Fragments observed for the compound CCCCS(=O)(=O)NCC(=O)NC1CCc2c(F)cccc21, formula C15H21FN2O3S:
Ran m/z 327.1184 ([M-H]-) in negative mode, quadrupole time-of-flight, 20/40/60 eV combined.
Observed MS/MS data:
strong (>30%): 207.0943 [C11H12FN2O-] 327.1189 [C15H20FN2O3S-]
medium (5-30%): 63.9634 [O2S-] 73.0412 [C2H5N2O-] 121.0333 [C4H9O2S-] 133.0463 [C9H6F-]
weak (<5%): 79.9812 [H2NO2S-] 136.0428 [C4H10NO2S-]
Collision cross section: 181.1
